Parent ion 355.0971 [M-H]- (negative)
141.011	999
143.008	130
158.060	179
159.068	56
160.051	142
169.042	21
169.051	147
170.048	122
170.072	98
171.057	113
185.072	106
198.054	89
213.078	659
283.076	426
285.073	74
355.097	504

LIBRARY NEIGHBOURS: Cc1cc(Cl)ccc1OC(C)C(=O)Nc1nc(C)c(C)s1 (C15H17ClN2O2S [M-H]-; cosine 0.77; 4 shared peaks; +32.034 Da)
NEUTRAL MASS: 356.1040
CANDIDATE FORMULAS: C15H26ClFO2S2 (-0.8 ppm), C18H17ClN4O2 (+1.0 ppm), C16H18F6S (+2.9 ppm), C10H15F3N6O5 (-3.4 ppm), C10H18ClFN6O5 (+9.1 ppm); 110 CHNOPSFCl formulas within 10 ppm
FORMULA: C18H17ClN4O2
FRAGMENTS: 283.076 C15H12ClN4-; 213.078 C11H9N4O-; 169.051 C9H5N4-; 158.060 C10H8NO-; 141.011 C7H6ClO-
GROUPS: amide; benzene ring; aryl chloride
SMILES: Cc1ccc(Cl)c(OC(C)C(=O)Nc2ccc(-c3nnc[nH]3)cc2)c1
NAME: 2-(2-chloro-5-methylphenoxy)-N-[4-(4H-1,2,4-triazol-3-yl)phenyl]propanamide
INSTRUMENT: Bruker timsTOF Pro 2
COLLISION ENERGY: stepped 20/40/60 eV
CCS: 189.6
